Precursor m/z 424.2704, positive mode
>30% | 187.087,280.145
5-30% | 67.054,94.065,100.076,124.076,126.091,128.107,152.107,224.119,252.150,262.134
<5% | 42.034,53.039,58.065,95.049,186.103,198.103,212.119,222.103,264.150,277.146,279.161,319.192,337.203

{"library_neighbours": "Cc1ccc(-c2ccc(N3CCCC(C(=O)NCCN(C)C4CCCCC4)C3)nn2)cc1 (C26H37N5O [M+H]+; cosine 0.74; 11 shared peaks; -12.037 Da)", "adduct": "[M+H]+", "formula": "C24H33N5O2", "fragments": "280.145 C17H18N3O+; 252.150 C16H18N3+; 152.107 C9H14NO+; 128.107 C7H14NO+; 124.076 C7H10NO+; 100.076 C5H10NO+; 94.065 C6H8N+; 67.054 C5H7+", "rdbe": "11", "groups": "amide; tertiary amine; benzene ring; piperidine; morpholine", "smiles": "Cc1ccc(-c2ccc(N3CCCC(C(=O)NCCCN4CCOCC4)C3)nn2)cc1", "name": "1-[6-(4-METHYLPHENYL)PYRIDAZIN-3-YL]-N-[3-(MORPHOLIN-4-YL)PROPYL]PIPERIDINE-3-CARBOXAMIDE", "instrument": "Orbitrap ID-X", "collision_energy": "60% (normalized)"}
